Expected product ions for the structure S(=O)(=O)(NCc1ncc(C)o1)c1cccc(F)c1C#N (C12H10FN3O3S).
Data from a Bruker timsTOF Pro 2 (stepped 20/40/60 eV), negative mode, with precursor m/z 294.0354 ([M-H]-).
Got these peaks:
82.030	647
120.025	41	C7H3FN-
173.001	22	C5H5N2O3S-
198.999	42	C7H4FN2O2S-
223.995	60
230.074	130
294.037	999	C12H9FN3O3S-
CCS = 159.2
